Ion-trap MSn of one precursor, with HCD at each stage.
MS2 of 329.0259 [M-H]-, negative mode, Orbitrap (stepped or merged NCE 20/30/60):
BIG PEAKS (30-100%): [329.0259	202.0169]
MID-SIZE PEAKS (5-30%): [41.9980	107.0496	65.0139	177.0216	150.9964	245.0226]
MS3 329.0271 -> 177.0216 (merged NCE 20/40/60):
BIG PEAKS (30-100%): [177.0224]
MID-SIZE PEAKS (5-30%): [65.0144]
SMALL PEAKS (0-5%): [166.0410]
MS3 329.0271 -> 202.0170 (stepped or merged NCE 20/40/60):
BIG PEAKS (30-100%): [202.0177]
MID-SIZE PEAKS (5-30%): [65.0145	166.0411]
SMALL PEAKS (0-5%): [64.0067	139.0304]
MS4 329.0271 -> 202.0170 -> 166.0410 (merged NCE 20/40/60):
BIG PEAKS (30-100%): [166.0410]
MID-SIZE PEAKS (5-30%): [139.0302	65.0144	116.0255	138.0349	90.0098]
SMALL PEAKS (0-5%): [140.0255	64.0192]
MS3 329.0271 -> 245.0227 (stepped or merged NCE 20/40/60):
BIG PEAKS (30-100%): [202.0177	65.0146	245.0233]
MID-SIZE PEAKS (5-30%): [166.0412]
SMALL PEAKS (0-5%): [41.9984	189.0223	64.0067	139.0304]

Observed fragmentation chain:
C15H10ClN4OS- -(C6H4N2OS)-> C9H6ClN2-
C15H10ClN4OS- -(C5H5NOS)-> C10H5ClN3- -(ClH)-> C10H4N3-
C15H10ClN4OS- -(C4H4S)-> C11H6ClN4O-
Q: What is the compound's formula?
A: C15H11ClN4OS
Q: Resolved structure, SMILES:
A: O=C(NN=Cc1cn[nH]c1-c1ccc(Cl)cc1)c1cccs1
